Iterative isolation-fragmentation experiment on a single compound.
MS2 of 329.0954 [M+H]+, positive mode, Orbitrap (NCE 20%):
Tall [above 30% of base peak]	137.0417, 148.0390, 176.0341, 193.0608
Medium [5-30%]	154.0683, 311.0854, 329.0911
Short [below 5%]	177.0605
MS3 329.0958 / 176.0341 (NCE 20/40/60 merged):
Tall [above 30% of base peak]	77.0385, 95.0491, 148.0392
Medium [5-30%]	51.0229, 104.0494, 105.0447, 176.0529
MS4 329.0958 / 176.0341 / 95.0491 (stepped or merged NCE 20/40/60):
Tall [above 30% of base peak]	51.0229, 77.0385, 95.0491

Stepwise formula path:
C17H17N2O3S+, minus C8H11NS gives C9H6NO3+
- What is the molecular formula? C17H16N2O3S
- Give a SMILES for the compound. O=C(Cn1c(=O)oc2ccccc21)NCC1(c2ccsc2)CC1
